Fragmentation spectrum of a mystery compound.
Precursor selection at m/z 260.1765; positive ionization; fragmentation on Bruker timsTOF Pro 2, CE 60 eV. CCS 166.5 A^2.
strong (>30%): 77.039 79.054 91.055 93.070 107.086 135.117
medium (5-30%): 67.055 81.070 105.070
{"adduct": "[M+H]+", "neutral_mass": "259.1685", "precursor_ion": "C15H22N3O+", "fragments": "135.117 C10H15+; 107.086 C8H11+; 93.070 C7H9+; 81.070 C6H9+; 79.054 C6H7+", "formula": "C15H21N3O", "rdbe": "7", "groups": "amide; pyrazole", "smiles": "Cc1cc(NC(=O)C23CC4CC(CC(C4)C2)C3)[nH]n1"}
